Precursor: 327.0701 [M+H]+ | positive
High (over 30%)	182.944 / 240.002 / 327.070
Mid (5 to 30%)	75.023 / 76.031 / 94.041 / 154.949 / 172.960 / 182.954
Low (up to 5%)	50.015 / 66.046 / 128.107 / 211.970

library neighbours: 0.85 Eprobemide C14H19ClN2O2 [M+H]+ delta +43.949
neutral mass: 326.0630
formula: C14H19BrN2O2
fragments: 240.002 C10H11BrNO+; 182.944 C7H4BrO+; 76.031 C6H4+
neutral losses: C4H9NO (morpholine) to 240.002
smiles: O=C(NCCCN1CCOCC1)c1ccccc1Br
instrument: Orbitrap ID-X, MSn scans merged into one pseudo-MS2
collision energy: NCE 20/30/40/60 merged
